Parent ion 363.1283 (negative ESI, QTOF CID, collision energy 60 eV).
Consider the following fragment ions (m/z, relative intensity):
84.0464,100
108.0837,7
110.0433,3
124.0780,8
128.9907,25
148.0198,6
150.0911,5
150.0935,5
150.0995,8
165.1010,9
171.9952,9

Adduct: [M-H]-
Formula: C19H22ClFN2O2
Smiles: O=C(NCC1CC2(CCC2)CN1C(=O)C1CC1)c1ccc(F)c(Cl)c1
